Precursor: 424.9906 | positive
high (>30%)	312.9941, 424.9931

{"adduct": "[M+H]+", "neutral_mass": "423.9832", "formula": "C20H12N2OS4", "groups": "ketone; nitrile; thioether; pyridine; thiophene", "smiles": "N#Cc1c(-c2cccs2)cc(-c2cccs2)nc1SCC(=O)c1cccs1", "name": "RCM-1", "instrument": "Orbitrap ID-X", "collision_energy": "stepped or merged NCE 20/30"}
